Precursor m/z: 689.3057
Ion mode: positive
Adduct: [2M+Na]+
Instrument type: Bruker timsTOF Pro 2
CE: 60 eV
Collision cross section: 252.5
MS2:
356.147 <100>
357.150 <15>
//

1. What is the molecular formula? C18H23NO5
2. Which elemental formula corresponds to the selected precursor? C36H46N2NaO10+
3. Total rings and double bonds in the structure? 8
